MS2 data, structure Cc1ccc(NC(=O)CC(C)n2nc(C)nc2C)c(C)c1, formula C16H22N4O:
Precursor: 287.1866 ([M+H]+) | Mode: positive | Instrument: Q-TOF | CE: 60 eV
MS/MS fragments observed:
120.0810 (int. 100) 98.0716 (int. 72) 77.0388 (int. 46) 105.0702 (int. 43) 79.0544 (int. 29) 103.0544 (int. 24) 91.0542 (int. 16) 93.0703 (int. 11)
CCS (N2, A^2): 174.0
